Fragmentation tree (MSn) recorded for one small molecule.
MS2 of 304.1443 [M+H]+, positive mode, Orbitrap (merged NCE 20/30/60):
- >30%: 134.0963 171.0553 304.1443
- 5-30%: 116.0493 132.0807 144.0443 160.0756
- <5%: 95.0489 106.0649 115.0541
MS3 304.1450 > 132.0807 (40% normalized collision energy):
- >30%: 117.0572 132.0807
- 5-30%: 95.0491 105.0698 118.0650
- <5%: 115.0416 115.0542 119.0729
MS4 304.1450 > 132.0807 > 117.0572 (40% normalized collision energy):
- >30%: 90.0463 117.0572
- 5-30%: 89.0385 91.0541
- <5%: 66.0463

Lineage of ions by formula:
C19H18N3O+ -(C10H8N2O)-> C9H10N+ -(CH3)-> C8H7N+
- Elemental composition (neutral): C19H17N3O
- Connectivity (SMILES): CC1CN(C(=O)c2cn[nH]c2-c2ccccc2)c2ccccc21
